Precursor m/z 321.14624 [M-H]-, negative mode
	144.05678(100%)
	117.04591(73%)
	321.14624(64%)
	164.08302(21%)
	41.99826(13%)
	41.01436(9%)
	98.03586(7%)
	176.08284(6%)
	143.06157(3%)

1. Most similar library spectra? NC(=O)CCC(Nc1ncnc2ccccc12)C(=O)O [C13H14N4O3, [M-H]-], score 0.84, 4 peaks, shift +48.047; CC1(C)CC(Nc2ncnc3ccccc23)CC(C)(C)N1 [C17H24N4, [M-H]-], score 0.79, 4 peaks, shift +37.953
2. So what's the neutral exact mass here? 322.1542
3. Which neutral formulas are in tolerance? C15H28FO2PS (+1.1 ppm), C13H23FN2O6 (-1.5 ppm), C9H19F5N6O (-1.7 ppm), C17H18N6O (-2.2 ppm), C19H27ClS (+4.1 ppm); 19 CHNOPSFCl formulas within 5 ppm
4. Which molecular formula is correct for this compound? C17H18N6O
5. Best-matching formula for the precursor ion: C17H17N6O-
6. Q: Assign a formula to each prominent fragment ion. 176.08284 C9H10N3O-; 164.08302 C8H10N3O-; 144.05678 C8H6N3-; 143.06157 C9H7N2-; 98.03586 C3H4N3O-; 41.99826 CNO-
7. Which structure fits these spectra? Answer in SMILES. O=c1[nH]nc(C2C(C3CC3)CCN2c2ncnc3ccccc23)[nH]1
8. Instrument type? Orbitrap ID-X, MSn scans merged into one pseudo-MS2
9. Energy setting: NCE 20/40/45/60 merged
